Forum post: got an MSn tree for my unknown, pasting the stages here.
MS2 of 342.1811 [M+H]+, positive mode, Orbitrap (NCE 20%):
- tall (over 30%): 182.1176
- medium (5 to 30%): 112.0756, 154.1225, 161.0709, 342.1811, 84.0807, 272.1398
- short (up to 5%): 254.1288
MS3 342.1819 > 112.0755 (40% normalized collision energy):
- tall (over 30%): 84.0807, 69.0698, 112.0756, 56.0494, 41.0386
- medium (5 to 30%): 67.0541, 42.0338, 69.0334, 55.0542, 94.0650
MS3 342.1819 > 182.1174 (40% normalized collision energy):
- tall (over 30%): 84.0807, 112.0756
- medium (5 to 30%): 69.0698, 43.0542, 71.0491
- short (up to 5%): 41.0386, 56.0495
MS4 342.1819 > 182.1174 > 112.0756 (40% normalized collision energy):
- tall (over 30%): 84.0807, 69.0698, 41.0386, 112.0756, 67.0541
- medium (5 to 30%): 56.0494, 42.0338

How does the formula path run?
C19H24N3O3+ -(C13H14N2O2)-> C6H10NO+
C19H24N3O3+ -(C9H8N2O)-> C10H16NO2+ -(C4H6O)-> C6H10NO+
Assigned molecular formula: C19H23N3O3. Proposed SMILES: CCCC(=O)N1CCCC(C(=O)Nc2cccc3c(=O)[nH]ccc23)C1.
